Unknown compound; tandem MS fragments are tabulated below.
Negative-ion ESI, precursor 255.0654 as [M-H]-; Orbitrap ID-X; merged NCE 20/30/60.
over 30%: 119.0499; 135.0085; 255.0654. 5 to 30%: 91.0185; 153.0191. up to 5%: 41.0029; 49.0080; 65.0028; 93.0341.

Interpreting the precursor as [M-H]- gives M = 255.0654 + 1.0073, i.e. 256.0727 Da.
Within 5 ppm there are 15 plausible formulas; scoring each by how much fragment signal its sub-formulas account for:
C10H13ClN4O2 -0.1 ppm, 88%
C9H13N4O3P +0.6 ppm, 88%
C13H14F2OS -2.6 ppm, 100%
C15H12O4 -3.4 ppm, 100%
Parsimony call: C15H12O4 (-3.4 ppm, RDBE 10) beats C13H14F2OS, which covers the fragments equally but needs more heteroatom kinds.
Fragments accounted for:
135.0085 C7H3O3-, loss of C8H8O
119.0499 C8H7O-, loss of C7H4O3
91.0185 C6H3O-, loss of C9H8O3
Our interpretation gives Liquiritigenin (C15H12O4): O=C1CC(c2ccc(O)cc2)Oc2cc(O)ccc21
Chemical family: Phenylpropanoids and polyketides > Flavonoids > Flavans
What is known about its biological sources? Glycyrrhiza uralensis, Glycyrrhiza glabra, Pterocarpus marsupium, Glycyrrhiza inflata and 34 more
